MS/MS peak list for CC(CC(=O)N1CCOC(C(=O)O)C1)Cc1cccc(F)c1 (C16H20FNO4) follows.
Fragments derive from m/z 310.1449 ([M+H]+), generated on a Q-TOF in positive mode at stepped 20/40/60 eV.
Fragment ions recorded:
strong (>30%): 109.0456 [C7H6F+] 132.0663 [C5H10NO3+] 179.0876 [C11H12FO+]
medium (5-30%): 310.1458 [C16H21FNO4+] 86.0607 [C4H8NO+] 161.0771 [C11H10F+] 146.0537 [C10H7F+] 83.0298
weak (<5%): 151.0932 [C10H12F+] 264.1403 [C15H19FNO2+] 123.0613 [C8H8F+]
Collision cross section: 165.0
